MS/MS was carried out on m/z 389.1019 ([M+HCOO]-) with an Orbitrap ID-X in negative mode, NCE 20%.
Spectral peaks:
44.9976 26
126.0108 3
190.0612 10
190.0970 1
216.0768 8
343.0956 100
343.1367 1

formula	C17H17ClN4O2
precursor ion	C18H18ClN4O4-
fragments	343.0956 C17H16ClN4O2-; 216.0768 C11H10N3O2-
smiles	O=C(CN1CCN(c2cccc(Cl)c2)C1=O)NCc1cccnc1
